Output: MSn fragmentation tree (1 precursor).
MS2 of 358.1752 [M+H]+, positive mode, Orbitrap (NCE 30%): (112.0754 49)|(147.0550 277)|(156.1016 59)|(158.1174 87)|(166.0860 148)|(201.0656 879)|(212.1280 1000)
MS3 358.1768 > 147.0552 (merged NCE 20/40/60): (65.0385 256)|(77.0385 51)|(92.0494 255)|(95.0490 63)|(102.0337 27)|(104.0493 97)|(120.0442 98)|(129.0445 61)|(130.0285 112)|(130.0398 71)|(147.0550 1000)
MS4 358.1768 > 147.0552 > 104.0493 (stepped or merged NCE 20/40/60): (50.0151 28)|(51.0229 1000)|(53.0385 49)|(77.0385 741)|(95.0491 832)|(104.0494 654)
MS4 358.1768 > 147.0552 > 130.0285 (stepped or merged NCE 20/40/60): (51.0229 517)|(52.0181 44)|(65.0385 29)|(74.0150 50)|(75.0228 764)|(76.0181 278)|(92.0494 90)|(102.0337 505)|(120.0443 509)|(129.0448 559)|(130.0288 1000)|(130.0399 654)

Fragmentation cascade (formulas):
C19H24N3O4+ -(C11H17NO3)-> C8H7N2O+ -(CHNO)-> C7H6N+
C19H24N3O4+ -(C11H17NO3)-> C8H7N2O+ -(H3N)-> C8H4NO+
{"formula": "C19H23N3O4", "smiles": "CCOC(=O)C1CCCN(C(=O)CCn2cnc3ccccc3c2=O)C1"}
